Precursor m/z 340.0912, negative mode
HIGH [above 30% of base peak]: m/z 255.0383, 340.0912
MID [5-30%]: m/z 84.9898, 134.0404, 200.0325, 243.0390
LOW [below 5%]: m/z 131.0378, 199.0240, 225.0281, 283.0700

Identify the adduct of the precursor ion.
[M-H]-
Uncharged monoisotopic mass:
341.0987
From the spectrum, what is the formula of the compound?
C15H14F3N3O3
Elucidated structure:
CNC(=O)C1CN(C(=O)c2cc3ccc(OC(F)(F)F)cc3[nH]2)C1
Instrument:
Bruker timsTOF Pro 2
CE:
stepped 20/40/60 eV
Collision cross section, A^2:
184.4
